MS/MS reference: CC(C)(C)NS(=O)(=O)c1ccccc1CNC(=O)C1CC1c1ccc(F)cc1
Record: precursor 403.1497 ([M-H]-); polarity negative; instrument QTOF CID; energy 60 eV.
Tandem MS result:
moderate: 168.012 / 79.981 / 93.034 / 196.042 / 268.114. intense: 156.013 / 63.963 / 134.007 / 133.046 / 136.043 / 212.075 / 185.040 / 92.051 / 132.082 / 241.103 / 135.062 / 141.001 / 150.002 / 120.013.
Collision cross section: 195.0
